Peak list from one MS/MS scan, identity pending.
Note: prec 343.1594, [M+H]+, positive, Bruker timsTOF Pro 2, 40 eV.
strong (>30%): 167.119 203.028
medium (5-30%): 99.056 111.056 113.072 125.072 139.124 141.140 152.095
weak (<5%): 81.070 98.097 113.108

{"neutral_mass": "342.1514", "precursor_ion": "C18H23N4OS+", "fragments": "203.028 C10H7N2OS+, 167.119 C9H15N2O+, 152.095 C8H12N2O+, 141.140 C8H17N2+, 139.124 C8H15N2+, 99.056 C4H7N2O+, 98.097 C6H12N+, 81.070 C6H9+", "formula": "C18H22N4OS", "rdbe": "10", "groups": "tertiary amine, urea, benzene ring, pyrrolidine", "smiles": "CN1C2CCC1CN(C(=O)Nc1cc(-c3ccccc3)ns1)CC2", "name": "9-methyl-N-(3-phenyl-1,2-thiazol-5-yl)-3,9-diazabicyclo[4.2.1]nonane-3-carboxamide"}
